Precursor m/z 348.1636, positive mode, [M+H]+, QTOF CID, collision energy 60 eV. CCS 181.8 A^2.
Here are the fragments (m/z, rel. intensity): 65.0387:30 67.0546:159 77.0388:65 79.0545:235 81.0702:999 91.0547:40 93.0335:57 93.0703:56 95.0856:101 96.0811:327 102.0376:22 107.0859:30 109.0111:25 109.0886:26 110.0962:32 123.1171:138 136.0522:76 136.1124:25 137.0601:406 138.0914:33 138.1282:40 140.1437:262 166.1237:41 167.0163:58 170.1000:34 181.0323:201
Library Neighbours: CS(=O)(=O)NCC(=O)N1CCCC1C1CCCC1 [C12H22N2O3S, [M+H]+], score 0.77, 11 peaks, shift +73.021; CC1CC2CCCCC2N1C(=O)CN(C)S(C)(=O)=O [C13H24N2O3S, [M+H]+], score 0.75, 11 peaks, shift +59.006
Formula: C19H25NO3S
Diagnostic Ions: 77.0388 = phenyl
Groups: amide, thioether, benzene ring, piperidine
Smiles: O=C(CSc1ccc2c(c1)OCCO2)N1CCCC2CCCCC21
Name: 1-(decahydroquinolin-1-yl)-2-(2,3-dihydro-1,4-benzodioxin-6-ylsulfanyl)ethan-1-one
